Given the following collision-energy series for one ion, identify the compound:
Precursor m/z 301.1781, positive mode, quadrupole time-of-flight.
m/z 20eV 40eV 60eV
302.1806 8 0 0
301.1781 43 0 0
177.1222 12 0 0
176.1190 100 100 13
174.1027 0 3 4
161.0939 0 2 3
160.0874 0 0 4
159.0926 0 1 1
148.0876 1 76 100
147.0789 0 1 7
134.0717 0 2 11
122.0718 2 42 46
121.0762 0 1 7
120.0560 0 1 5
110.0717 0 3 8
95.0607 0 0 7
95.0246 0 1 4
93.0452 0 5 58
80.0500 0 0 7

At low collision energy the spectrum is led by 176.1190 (C10H14N3+); at high energy, 148.0876 (C8H10N3+) takes over.
adduct: [M+H]+
fragments: 176.1190 C10H14N3+, 148.0876 C8H10N3+, 134.0717 C7H8N3+, 122.0718 C6H8N3+, 93.0452 C5H5N2+
formula: C15H20N6O
smiles: CNC(=O)c1ccn(C2CCCN(c3nccc(C)n3)C2)n1
